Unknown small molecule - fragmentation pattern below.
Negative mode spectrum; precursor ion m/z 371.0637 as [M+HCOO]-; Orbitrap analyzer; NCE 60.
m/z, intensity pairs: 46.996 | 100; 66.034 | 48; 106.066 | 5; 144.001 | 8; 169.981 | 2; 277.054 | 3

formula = C15H16ClFN2OS
smiles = CSCCC(C(=O)Nc1ccc(F)c(Cl)c1)n1cccc1
name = N-(3-chloro-4-fluorophenyl)-4-(methylsulfanyl)-2-(1H-pyrrol-1-yl)butanamide
